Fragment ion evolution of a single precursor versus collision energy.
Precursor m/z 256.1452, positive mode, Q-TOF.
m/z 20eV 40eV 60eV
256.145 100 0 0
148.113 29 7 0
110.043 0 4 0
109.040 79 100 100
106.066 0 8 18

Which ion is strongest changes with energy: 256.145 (C15H18N3O+) at the low end, 109.040 (C5H5N2O+) at the high end.
Question: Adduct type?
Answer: [M+H]+
Question: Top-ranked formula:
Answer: C15H17N3O
Question: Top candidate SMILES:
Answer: Cc1cc(C(=O)N2CCCCc3ccccc32)[nH]n1
Question: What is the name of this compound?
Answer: 1-(3-methyl-1H-pyrazole-5-carbonyl)-2,3,4,5-tetrahydro-1H-1-benzazepine
